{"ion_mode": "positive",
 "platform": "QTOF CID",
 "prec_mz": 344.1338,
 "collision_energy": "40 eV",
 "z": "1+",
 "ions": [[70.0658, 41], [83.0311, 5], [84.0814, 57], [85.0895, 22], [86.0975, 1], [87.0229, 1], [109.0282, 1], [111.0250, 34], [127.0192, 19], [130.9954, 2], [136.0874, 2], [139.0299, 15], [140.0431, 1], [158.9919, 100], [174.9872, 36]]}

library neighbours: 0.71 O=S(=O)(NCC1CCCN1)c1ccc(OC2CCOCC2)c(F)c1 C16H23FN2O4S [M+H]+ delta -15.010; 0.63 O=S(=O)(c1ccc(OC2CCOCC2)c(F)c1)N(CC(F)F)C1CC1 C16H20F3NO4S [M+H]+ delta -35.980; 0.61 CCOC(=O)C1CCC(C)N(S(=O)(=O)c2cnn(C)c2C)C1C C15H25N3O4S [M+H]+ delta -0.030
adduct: [M+H]+
formula: C16H22FNO4S
precursor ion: C16H23FNO4S+
rdbe: 6
smiles: CCN(C1CC1)S(=O)(=O)c1ccc(OC2CCOCC2)c(F)c1
